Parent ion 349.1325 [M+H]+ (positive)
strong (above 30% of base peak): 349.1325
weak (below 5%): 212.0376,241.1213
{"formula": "C16H20N4O3S", "fragments": "212.0376 C9H10NO3S+", "smiles": "CN(C)S(=O)(=O)c1ccc(C(=O)N2CC(Cn3ccnc3)C2)cc1", "instrument": "Orbitrap ID-X", "collision_energy": "NCE 20%"}
